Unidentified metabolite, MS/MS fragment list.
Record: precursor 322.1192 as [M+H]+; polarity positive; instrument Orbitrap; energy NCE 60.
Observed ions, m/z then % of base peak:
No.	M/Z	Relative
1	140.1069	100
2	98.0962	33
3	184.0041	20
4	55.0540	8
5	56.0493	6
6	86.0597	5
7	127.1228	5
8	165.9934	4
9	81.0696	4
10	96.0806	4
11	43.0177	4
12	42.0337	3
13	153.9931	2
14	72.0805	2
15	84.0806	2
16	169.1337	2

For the [M+H]+ case the neutral comes to 322.1192 - 1.0073 = 321.1119 Da.
Formula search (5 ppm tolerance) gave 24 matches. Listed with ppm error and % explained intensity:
C11H21ClN5O2P -0.7 ppm, 100%
C13H18F3N3OS -1.1 ppm, 100%
C12H21Cl2N5O -1.2 ppm, 100%
C15H16FN3O4 -1.7 ppm, 100%
The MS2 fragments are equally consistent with C13H18F3N3OS and with C12H21Cl2N5O; C13H18F3N3OS is the formula (-1.1 ppm, RDBE 5).
Product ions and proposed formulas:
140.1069 C8H14NO+, loss of C5H5F3N2S
98.0962 C6H12N+, loss of C7H7F3N2OS
86.0597 C4H8NO+, loss of C9H11F3N2S
56.0493 C3H6N+, loss of C10H13F3N2OS
55.0540 C4H7+, loss of C9H12F3N3OS
Annotation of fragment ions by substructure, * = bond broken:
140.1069 *CCN(CC(*)(C)C)C(C)=O
55.0540 *CC(*)(C)C
Formula C13H18F3N3OS - structure CC(=O)N1CCN(Cc2ncc(C(F)(F)F)s2)C(C)(C)C1.
